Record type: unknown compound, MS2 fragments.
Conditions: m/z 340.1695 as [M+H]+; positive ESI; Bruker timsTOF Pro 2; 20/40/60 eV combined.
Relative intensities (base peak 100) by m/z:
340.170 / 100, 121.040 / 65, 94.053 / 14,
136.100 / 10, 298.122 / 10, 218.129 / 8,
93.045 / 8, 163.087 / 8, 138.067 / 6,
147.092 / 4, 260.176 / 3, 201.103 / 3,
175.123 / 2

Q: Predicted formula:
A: C16H25N3O3S
Q: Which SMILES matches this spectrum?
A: CC(C)Nc1ccc(C(=O)NC2CCCCC2S(C)(=O)=O)cn1
